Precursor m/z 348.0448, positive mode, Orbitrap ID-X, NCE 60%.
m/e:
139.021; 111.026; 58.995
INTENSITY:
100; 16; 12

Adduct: [M+Na]+
Candidate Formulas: C13H15N3O3S2 (+0.3 ppm), C11H9F2N7OS (-0.5 ppm), C12H11N3O8 (+3.0 ppm), C10H8FN7O5 (-4.7 ppm); 42 CHNOPSFCl formulas within 5 ppm
Formula: C13H15N3O3S2
Precursor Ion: C13H15N3NaO3S2+
Groups: amide, sulfonamide, thiophene, imidazole
Smiles: Cc1scc(C(=O)NS(=O)(=O)c2cnc3n2CCC3)c1C
